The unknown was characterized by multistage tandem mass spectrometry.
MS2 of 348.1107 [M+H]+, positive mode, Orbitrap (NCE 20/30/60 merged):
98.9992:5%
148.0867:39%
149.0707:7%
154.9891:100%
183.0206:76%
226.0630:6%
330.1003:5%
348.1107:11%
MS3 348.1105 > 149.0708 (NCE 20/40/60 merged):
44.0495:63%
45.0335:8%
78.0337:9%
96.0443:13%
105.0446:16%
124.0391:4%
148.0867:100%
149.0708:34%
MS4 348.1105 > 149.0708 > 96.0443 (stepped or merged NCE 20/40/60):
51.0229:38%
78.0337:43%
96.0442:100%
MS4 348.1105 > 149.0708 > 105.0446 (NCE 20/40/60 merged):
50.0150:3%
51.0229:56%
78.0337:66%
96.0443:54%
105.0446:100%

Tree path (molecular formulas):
C17H19ClN3O3+ -(C9H10ClNO2)-> C8H9N2O+ -(C3H3N)-> C5H6NO+
C17H19ClN3O3+ -(C9H10ClNO2)-> C8H9N2O+ -(C2H4O)-> C6H5N2+
Based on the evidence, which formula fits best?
C17H18ClN3O3
Give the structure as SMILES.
CCOc1ccc(C(=O)NCCNC(=O)c2ccccn2)cc1Cl
